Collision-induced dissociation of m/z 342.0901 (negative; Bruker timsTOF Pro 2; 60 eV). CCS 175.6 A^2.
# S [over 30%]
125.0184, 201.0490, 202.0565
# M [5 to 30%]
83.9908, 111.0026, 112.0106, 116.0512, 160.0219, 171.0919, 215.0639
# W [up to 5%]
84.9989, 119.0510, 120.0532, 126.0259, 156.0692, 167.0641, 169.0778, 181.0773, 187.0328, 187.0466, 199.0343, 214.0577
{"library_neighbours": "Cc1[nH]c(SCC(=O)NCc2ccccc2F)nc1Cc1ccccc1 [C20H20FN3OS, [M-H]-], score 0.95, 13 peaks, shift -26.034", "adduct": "[M-H]-", "formula": "C15H16F3N3OS", "rdbe": "8", "smiles": "C(=O)(CSc1nc(Cc2ccccc2)c(C)[nH]1)NCC(F)(F)F"}
